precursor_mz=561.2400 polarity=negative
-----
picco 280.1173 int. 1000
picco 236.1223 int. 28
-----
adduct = [2M-H]-
formula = C12H18F3NO3
instrument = Bruker timsTOF Pro 2
collision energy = 20 eV
ccs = 226.9
